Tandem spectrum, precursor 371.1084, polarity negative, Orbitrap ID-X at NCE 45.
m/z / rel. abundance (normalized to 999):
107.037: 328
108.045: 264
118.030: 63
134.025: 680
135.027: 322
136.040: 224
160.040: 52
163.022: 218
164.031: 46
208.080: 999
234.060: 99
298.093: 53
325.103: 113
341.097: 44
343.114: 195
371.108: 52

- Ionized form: [M-H]-
- Provide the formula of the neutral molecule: C19H20N2O4S
- Identify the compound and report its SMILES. c12sc(C(=O)N(C)C)cc1CC(C(=O)Nc1ccc3c(c1)OCO3)CC2
- Known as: N5-(2H-1,3-BENZODIOXOL-5-YL)-N2,N2-DIMETHYL-4,5,6,7-TETRAHYDRO-1-BENZOTHIOPHENE-2,5-DICARBOXAMIDE
